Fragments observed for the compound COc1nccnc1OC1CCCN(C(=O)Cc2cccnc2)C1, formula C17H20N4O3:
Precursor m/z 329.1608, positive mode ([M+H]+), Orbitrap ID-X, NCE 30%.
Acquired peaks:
84.0804	100
120.0441	12
174.1026	6
203.1180	64
329.1579	5
